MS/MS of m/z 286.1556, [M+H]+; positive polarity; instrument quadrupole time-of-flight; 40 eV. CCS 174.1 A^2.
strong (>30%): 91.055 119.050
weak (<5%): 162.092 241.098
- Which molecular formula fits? C16H19N3O2
- Notes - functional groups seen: amide; benzene ring; pyrimidine
- Proposed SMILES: Cc1ncn(Cc2cccc(C(=O)N(C)C)c2)c(=O)c1C
- Which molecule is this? 3-[(4,5-dimethyl-6-oxo-1,6-dihydropyrimidin-1-yl)methyl]-N,N-dimethylbenzamide
